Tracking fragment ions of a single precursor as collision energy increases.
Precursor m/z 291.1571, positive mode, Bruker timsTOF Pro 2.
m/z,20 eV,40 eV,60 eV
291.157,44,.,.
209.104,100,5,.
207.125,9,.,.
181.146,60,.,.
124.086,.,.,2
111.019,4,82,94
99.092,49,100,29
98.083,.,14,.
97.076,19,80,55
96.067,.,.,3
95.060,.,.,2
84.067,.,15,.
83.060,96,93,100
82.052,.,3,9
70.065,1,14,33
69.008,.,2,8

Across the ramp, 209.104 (C9H13N4O2+) is the base peak at the low end and 83.060 (C4H7N2+) at the high end.
1. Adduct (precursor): [M+H]+
2. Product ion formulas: 209.104 C9H13N4O2+, 181.146 C9H17N4+, 111.019 C4H3N2O2+, 99.092 C5H11N2+, 97.076 C5H9N2+, 83.060 C4H7N2+, 70.065 C4H8N+
3. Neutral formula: C13H18N6O2
4. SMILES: CN1CCN(C(=O)Nc2ccon2)CC1c1nccn1C
